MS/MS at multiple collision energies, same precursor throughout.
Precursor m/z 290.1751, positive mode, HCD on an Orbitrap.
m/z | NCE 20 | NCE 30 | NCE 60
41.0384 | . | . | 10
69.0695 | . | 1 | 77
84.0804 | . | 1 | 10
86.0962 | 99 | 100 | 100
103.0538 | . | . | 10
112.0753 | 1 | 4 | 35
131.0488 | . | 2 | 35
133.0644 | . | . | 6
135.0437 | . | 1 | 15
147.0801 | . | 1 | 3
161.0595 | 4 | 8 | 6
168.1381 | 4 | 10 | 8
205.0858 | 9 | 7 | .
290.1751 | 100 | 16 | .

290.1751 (C17H24NO3+) is most intense at low collision energy but is overtaken by 86.0962 (C5H12N+) at high collision energy.
- Fragmented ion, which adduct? [M+H]+
- Product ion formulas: 135.0437 C8H7O2+; 131.0488 C9H7O+; 112.0753 C6H10NO+; 103.0538 C8H7+; 86.0962 C5H12N+; 84.0804 C5H10N+; 69.0695 C5H9+; 41.0384 C3H5+
- Based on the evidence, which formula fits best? C17H23NO3
- Classification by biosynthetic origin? Alkaloids; Lysine alkaloids; Piperidine alkaloids
- Proper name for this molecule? Tetrahydropiperine
- Assigned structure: O=C(CCCCc1ccc2c(c1)OCO2)N1CCCCC1
- List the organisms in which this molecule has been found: Piper tuberculatum, Piper swartzianum, Piper longum
